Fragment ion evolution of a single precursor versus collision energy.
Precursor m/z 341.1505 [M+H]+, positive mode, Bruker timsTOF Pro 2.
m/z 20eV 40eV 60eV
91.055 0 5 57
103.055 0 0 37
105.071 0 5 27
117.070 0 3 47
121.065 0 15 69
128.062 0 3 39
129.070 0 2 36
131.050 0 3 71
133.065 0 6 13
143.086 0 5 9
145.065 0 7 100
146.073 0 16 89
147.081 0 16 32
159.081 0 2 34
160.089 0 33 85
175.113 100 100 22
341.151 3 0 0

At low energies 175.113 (C12H15O+) dominates the spectrum; 145.065 (C10H9O+) does so at high energies.
{"fragments": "175.113 C12H15O+, 160.089 C11H12O+, 159.081 C11H11O+, 147.081 C10H11O+, 146.073 C10H10O+, 145.065 C10H9O+, 133.065 C9H9O+, 131.050 C9H7O+", "formula": "C19H20N2O4", "smiles": "COc1ccc2c(c1)CCCC2CNC(=O)c1cccc(C(=O)O)n1"}
